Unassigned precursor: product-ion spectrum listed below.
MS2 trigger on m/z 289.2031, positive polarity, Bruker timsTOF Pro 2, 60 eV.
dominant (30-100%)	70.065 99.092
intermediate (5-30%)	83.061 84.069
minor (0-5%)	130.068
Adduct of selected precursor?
[M+H]+
From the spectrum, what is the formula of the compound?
C16H24N4O
Candidate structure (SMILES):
O=C(CN1CCNCC1)N1CCC(c2ccncc2)CC1
